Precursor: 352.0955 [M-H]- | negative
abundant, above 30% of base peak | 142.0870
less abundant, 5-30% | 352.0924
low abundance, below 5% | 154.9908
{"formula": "C17H20ClNO5", "precursor_ion": "C17H19ClNO5-", "smiles": "CC1CCC(C(=O)O)CN1C(=O)Cc1cc(Cl)c2c(c1)OCCO2", "instrument": "Bruker timsTOF Pro 2", "collision_energy": "stepped 20/40/60 eV", "ccs": "188.5"}
